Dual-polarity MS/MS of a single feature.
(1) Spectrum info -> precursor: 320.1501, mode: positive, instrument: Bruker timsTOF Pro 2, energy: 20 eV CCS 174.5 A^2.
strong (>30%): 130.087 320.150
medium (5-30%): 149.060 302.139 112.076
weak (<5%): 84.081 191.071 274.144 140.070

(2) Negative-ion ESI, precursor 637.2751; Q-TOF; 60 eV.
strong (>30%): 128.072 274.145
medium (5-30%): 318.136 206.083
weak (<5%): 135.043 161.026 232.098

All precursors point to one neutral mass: 319.1428 from 320.1501 as [M+H]+, 319.1412 from 637.2751 as [2M-H]-.
FORMULA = C17H21NO5
FRAGMENTS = from the [M+H]+ precursor, 302.139 C17H20NO4+; 149.060 C9H9O2+; 130.087 C6H12NO2+; 112.076 C6H10NO+; 84.081 C5H10N+
SMILES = O=C(O)C1CCCN(C(=O)CCc2ccc3c(c2)OCCO3)C1
